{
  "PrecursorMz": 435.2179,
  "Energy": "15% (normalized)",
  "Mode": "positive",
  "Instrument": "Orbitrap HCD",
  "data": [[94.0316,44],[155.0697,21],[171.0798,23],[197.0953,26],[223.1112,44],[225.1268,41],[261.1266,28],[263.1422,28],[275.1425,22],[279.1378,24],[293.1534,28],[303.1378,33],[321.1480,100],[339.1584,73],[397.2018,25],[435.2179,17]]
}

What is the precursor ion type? [M+H]+
Formulas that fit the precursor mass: C24H31FO6 (+0.4 ppm), C13H36ClN8O2PS (-0.4 ppm), C12H32ClFN10O2S (+0.8 ppm), C14H32F2N6O5S (-3.9 ppm), C13H33ClFN8O3P (+4.7 ppm); 74 CHNOPSFCl formulas within 5 ppm
Determine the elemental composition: C24H31FO6
Label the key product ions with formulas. 339.1584 C21H23O4+, 321.1480 C21H21O3+, 303.1378 C21H19O2+, 225.1268 C16H17O+, 223.1112 C16H15O+
Loss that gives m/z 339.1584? C3H9FO2
Chemical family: Steroids and steroid derivatives / Hydroxysteroids
Report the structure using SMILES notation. CC1(C)OC2CC3C4CC(F)C5=CC(=O)C=CC5(C)C4C(O)CC3(C)C2(C(=O)CO)O1
Can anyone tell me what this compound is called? flunisolide
